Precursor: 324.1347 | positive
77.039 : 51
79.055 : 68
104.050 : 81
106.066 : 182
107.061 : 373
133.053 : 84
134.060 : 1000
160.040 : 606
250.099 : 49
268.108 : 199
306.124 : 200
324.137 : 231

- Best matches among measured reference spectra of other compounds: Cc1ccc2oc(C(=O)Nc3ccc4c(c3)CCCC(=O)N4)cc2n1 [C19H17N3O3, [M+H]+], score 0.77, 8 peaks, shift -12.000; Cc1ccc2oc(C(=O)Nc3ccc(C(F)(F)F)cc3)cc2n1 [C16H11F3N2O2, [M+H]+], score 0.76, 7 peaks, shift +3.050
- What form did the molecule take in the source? [M+H]+
- Formulas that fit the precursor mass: C18H17N3O3 (+1.3 ppm), C9H22N7O2PS (-5.9 ppm), C10H22ClN7OS (-6.4 ppm), C13H23FNO5P (-7.3 ppm), C16H16F3N3O (+8.9 ppm); 43 CHNOPSFCl formulas within 10 ppm
- Candidate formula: C18H17N3O3
- Which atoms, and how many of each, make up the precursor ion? C18H18N3O3+
- What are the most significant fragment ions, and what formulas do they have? 306.124 C18H16N3O2+; 268.108 C15H14N3O2+; 160.040 C9H6NO2+; 134.060 C8H8NO+; 133.053 C8H7NO+; 107.061 C6H7N2+; 106.066 C7H8N+; 104.050 C7H6N+
- Assigned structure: CCC(=O)Nc1ccc(NC(=O)c2cc3nc(C)ccc3o2)cc1
- Record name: 5-methyl-N-(4-propanamidophenyl)furo[3,2-b]pyridine-2-carboxamide
- MS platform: Bruker timsTOF Pro 2
- Energy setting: 40 eV
- Collision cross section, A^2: 190.0
